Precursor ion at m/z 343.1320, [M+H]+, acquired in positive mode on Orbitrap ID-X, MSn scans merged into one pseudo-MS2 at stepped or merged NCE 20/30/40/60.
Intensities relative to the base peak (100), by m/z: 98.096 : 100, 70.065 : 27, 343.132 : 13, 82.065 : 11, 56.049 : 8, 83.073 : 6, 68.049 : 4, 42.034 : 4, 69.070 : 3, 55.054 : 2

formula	C15H22N2O5S
smiles	COC(=O)c1ccc(S(=O)(=O)NC2CCCNC2C)cc1OC
name	methyl 2-methoxy-4-[(2-methylpiperidin-3-yl)sulfamoyl]benzoate
